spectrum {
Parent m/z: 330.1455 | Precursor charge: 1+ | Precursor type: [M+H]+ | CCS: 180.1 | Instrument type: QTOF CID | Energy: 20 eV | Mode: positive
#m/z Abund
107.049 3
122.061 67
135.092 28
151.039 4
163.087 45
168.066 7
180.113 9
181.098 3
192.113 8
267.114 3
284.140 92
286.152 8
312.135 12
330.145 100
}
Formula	C17H19N3O4
Smiles	O=C(O)C1c2ccoc2CCN1C(=O)Cc1n[nH]c2c1CCCC2
Name	5-[2-(4,5,6,7-tetrahydro-1H-indazol-3-yl)acetyl]-4H,5H,6H,7H-furo[3,2-c]pyridine-4-carboxylic acid
